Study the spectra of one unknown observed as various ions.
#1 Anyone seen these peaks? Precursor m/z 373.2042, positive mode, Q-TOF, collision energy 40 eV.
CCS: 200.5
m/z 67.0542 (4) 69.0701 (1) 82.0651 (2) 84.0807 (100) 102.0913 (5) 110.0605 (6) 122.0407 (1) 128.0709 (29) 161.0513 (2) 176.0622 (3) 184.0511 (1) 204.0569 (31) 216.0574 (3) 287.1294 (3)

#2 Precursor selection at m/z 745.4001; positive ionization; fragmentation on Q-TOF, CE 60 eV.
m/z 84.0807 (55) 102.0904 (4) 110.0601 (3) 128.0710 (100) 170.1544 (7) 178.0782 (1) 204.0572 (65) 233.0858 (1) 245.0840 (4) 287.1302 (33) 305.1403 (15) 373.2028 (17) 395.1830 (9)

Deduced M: 372.1969 from 373.2042 as [M+H]+; 372.1964 from 745.4001 as [2M+H]+.
1. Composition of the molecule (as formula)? C20H25FN4O2
2. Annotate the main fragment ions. from the [2M+H]+ precursor, 305.1403 C15H18FN4O2+, 287.1302 C15H16FN4O+, 204.0572 C10H7FN3O+, 128.0710 C6H10NO2+, 84.0807 C5H10N+
3. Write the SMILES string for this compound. O=C(Nc1cnn(-c2ccccc2F)c1)N1CCC(OC2CCCC2)CC1
